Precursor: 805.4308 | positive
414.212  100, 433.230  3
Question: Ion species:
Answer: [2M+Na]+
Question: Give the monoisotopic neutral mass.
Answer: 391.2220
Question: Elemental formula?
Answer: C19H29N5O4
Question: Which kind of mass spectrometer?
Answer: Bruker timsTOF Pro 2
Question: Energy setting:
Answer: 40 eV
Question: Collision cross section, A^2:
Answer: 284.8
